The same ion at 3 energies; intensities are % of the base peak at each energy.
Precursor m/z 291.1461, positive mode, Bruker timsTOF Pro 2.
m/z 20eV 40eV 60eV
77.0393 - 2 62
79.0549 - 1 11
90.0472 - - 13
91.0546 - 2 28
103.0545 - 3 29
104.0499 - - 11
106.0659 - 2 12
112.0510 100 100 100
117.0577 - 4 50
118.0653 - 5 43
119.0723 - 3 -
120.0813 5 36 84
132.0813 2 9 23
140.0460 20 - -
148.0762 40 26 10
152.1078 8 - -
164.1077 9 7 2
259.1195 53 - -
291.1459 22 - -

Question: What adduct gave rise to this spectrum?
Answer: [M+H]+
Question: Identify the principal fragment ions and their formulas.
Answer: 259.1195 C13H15N4O2+; 148.0762 C9H10NO+; 140.0460 C5H6N3O2+; 132.0813 C9H10N+; 120.0813 C8H10N+; 118.0653 C8H8N+; 117.0577 C8H7N+; 112.0510 C4H6N3O+
Question: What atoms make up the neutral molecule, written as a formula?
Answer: C14H18N4O3
Question: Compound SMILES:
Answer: COCCN(C(=O)Cn1ncn(C)c1=O)c1ccccc1
Question: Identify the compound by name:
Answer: N-(2-methoxyethyl)-2-(4-methyl-5-oxo-4,5-dihydro-1H-1,2,4-triazol-1-yl)-N-phenylacetamide
